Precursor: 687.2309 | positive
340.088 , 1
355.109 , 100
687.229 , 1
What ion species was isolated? [2M+Na]+
MolecularFormula: C17H20N2O3S
What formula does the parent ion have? C34H40N4NaO6S2+
Instrument: Bruker timsTOF Pro 2
Which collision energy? 20/40/60 eV combined
CCS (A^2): 241.4
